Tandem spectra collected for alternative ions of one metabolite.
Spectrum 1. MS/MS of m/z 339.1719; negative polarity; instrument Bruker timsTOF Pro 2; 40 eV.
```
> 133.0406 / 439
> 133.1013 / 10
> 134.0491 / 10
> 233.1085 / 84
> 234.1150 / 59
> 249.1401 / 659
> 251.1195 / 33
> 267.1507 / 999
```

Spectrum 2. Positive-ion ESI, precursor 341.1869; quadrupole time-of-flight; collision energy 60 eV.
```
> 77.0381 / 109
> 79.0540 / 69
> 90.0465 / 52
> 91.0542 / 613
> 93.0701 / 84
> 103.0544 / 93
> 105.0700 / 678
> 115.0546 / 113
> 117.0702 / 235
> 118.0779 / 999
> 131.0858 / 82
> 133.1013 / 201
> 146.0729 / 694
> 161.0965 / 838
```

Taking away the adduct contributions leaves 340.1792 from 339.1719 as [M-H]-, 340.1796 from 341.1869 as [M+H]+.
{"formula": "C20H24N2O3", "fragments": "from the [M+H]+ precursor, 161.0965 C11H13O+; 146.0729 C10H10O+; 133.1013 C10H13+; 118.0779 C9H10+; 117.0702 C9H9+", "smiles": "COCC(=O)Nc1ccccc1NC(=O)c1ccc(C(C)(C)C)cc1"}
